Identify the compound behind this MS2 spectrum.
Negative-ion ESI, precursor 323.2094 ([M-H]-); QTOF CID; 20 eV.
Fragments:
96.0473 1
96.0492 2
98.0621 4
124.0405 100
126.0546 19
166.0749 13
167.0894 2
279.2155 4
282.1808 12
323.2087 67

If [M-H]- is correct, the neutral compound is 323.2094 + 1.0073 = 324.2167 Da.
18 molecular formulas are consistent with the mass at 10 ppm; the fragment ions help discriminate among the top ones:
C16H28N4O3 +1.7 ppm, 96%
C11H29ClN8O +4.3 ppm, 94%
C9H25FN10O2 +6.4 ppm, 35%
Coverage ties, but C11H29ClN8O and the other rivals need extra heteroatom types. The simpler C16H28N4O3 is right (+1.7 ppm; RDBE 5).
So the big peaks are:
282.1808 C14H24N3O3-, loss of acetonitrile (C2H3N)
166.0749 C8H10N2O2-, loss of C8H17N2O
98.0621 C5H8NO-, loss of C11H19N3O2
Substructure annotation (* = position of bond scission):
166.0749 *C(=O)Nc1c(C)noc1C(C)C
Verdict: Cc1noc(C(C)C)c1NC(=O)N1CCC(N(C)CCO)C1C (formula C16H28N4O3).
Mirror-image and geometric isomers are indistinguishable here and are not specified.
